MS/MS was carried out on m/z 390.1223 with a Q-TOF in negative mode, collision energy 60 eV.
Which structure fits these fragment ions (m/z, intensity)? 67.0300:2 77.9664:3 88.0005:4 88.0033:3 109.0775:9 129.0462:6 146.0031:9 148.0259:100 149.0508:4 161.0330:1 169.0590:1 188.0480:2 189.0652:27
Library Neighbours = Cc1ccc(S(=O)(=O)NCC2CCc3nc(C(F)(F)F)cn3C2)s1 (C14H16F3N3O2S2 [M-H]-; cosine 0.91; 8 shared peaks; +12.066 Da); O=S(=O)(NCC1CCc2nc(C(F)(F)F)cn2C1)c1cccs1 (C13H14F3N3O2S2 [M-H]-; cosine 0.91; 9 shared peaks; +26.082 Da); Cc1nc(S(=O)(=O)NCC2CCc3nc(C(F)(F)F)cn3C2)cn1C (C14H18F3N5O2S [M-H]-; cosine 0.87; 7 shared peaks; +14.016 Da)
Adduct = [M-H]-
Formula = C15H20F3N5O2S
Fragments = 189.0652 C8H8F3N2-; 146.0031 C3H4N3O2S-; 129.0462 C8H5N2-; 109.0775 C6H9N2-; 77.9664 NO2S-
Rdbe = 7
Smiles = CC(C)n1cnc(S(=O)(=O)NCC2CCc3nc(C(F)(F)F)cn3C2)c1
